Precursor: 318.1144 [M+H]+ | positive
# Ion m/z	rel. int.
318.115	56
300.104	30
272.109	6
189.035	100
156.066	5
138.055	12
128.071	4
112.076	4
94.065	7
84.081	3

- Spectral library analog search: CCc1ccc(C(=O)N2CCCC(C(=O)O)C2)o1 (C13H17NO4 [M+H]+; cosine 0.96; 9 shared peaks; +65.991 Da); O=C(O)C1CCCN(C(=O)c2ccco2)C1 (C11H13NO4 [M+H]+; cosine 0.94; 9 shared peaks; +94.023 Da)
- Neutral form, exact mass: 317.1063
- So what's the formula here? C17H16FNO4
- Diagnostic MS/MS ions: 84.081 = tetrahydropyridinium (piperidine type)
- RDBE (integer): 10
- Predicted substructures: carboxylic acid; amide; benzene ring; piperidine; furan; aryl fluoride
- Structure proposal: O=C(O)C1CCCN(C(=O)c2occc2-c2ccc(F)cc2)C1
- Instrument: Bruker timsTOF Pro 2
- Collision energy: 20 eV
- Collision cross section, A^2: 168.6
